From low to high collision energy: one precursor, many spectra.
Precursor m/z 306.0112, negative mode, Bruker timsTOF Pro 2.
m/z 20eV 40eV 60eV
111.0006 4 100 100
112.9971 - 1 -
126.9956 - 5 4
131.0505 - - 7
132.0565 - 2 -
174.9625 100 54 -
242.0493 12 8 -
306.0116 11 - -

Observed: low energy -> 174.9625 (C6H4ClO2S-) base peak; high energy -> 111.0006 (C6H4Cl-) base peak.
Note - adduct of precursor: [M-H]-
Top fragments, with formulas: 174.9625 C6H4ClO2S-, 111.0006 C6H4Cl-
Elemental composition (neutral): C13H10ClN3O2S
SMILES: O=S(=O)(Nc1nc2ccccc2[nH]1)c1cccc(Cl)c1
